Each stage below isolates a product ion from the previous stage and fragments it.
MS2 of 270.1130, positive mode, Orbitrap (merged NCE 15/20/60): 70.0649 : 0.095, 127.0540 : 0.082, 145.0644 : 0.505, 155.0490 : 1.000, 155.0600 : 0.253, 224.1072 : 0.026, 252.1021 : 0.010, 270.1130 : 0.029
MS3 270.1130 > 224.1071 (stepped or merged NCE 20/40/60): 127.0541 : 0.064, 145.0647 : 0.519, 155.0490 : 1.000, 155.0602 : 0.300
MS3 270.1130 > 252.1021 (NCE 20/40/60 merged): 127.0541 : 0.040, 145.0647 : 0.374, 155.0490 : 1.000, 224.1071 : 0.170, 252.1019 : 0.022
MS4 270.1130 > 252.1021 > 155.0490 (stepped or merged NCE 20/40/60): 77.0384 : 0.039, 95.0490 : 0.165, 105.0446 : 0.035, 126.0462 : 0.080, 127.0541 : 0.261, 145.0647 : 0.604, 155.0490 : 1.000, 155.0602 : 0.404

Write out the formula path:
C16H16NO3+ -(CH2O2)-> C15H14NO+
C16H16NO3+ -(H2O)-> C16H14NO2+ -(C5H7NO)-> C11H7O+
The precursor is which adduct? [M+H]+. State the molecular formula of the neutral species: C16H15NO3. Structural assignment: O=C(NC1(C(=O)O)CCC1)c1ccc2ccccc2c1.
